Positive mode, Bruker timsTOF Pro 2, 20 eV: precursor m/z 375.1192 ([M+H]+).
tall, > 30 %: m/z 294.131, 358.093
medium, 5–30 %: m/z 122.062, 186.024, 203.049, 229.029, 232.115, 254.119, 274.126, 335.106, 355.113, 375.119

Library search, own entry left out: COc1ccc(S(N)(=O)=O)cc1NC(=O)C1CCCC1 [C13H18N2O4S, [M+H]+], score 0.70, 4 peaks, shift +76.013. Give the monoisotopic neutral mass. 374.1112. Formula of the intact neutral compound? C16H20F2N2O4S. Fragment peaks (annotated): 358.093 C16H18F2NO4S+, 355.113 C16H20FN2O4S+, 335.106 C16H19N2O4S+, 294.131 C16H18F2NO2+, 203.049 C7H11N2O3S+. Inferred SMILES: COc1ccc(S(N)(=O)=O)cc1NC(=O)CC12CCCCC1C2(F)F.
